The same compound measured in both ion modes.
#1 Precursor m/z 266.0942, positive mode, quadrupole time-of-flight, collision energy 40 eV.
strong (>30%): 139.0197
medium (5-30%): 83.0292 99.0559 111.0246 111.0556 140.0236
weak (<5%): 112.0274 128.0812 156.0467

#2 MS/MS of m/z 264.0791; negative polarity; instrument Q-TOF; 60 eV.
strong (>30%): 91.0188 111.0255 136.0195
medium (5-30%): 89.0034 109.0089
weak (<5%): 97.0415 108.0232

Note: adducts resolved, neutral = 265.0869 from 266.0942 as [M+H]+, 265.0864 from 264.0791 as [M-H]-.
FORMULA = C12H12FN3O3
FRAGMENTS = from the [M-H]- precursor, 111.0255 C6H4FO-, 91.0188 C6H3O-, 89.0034 C6HO-
SMILES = C(CNC(=O)c1cc(F)ccc1O)c1nc(C)no1
